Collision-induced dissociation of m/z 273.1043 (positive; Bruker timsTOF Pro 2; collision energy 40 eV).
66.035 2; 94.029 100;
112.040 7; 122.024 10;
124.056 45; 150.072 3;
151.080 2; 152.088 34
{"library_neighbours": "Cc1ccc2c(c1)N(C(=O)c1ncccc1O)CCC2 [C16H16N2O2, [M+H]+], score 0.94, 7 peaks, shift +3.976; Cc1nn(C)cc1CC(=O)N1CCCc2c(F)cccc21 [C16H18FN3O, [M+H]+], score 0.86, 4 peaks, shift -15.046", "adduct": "[M+H]+", "candidate_formulas": "C13H18FO3P (-2.7 ppm), C15H13FN2O2 (+3.4 ppm), C8H21N2O4PS (+3.9 ppm), C7H18ClFN6S (-5.9 ppm); 30 CHNOPSFCl formulas within 10 ppm", "formula": "C15H13FN2O2", "smiles": "O=C(c1ncccc1O)N1CCCc2cc(F)ccc21"}
